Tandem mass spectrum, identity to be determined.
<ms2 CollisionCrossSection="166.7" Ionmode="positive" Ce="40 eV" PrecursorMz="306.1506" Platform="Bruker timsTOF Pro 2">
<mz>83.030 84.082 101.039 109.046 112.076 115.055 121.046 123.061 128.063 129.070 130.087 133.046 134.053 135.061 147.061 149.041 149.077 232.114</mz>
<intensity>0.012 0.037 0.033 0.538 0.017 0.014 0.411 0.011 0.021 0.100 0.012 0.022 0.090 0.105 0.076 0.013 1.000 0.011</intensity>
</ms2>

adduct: [M+H]+
precursor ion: C17H21FNO3+
formula: C17H20FNO3
rdbe: 8
groups: carboxylic acid, amide, benzene ring, pyrrolidine, aryl fluoride
smiles: CC1(C(=O)O)CCN(C(=O)C2(c3cccc(F)c3)CCC2)C1
